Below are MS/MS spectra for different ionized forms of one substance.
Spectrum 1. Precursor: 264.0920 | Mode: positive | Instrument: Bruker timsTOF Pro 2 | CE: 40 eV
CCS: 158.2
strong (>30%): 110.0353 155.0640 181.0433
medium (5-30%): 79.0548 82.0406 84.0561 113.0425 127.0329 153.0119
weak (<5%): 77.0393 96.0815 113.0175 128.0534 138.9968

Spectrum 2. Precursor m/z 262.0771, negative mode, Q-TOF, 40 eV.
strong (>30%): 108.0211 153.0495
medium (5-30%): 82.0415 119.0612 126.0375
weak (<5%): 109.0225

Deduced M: 263.0847 from 264.0920 as [M+H]+, 263.0844 from 262.0771 as [M-H]-.
Composition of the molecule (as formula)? C11H13N5OS
Top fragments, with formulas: from the [M+H]+ precursor, 181.0433 C8H9N2OS+; 155.0640 C7H11N2S+; 127.0329 C5H7N2S+; 110.0353 C4H4N3O+; 84.0561 C3H6N3+
Compound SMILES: O=C(Nc1ccn[nH]1)Nc1nc2c(s1)CCCC2
